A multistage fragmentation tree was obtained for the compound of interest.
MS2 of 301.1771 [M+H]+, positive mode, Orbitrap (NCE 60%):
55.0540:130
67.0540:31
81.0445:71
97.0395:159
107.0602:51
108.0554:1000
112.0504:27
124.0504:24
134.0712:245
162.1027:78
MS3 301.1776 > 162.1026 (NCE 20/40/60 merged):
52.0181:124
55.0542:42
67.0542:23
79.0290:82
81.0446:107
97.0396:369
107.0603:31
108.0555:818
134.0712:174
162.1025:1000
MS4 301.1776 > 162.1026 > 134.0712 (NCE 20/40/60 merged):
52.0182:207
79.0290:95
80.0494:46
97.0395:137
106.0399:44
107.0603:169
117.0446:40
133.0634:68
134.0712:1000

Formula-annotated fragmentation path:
C15H21N6O+ -(C6H9N3O)-> C9H12N3+ -(C2H4)-> C7H8N3+
1. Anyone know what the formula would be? C15H20N6O
2. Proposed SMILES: CCOc1cc(NC2CCN(c3cnccn3)CC2)ncn1
